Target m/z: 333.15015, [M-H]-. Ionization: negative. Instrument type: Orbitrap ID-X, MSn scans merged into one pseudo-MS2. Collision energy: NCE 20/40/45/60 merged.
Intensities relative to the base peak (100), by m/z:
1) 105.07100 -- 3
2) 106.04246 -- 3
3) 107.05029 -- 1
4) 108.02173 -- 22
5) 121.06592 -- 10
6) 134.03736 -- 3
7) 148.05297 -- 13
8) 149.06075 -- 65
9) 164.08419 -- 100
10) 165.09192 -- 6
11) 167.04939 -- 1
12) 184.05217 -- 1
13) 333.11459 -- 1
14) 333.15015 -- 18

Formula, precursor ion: C22H21O3-
Which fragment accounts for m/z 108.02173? C6H4O2-
What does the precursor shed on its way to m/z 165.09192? C12H8O
What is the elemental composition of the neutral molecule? C22H22O3
Proposed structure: CC(C)(C)c1cc(OC(=O)Cc2cccc3ccccc23)ccc1O
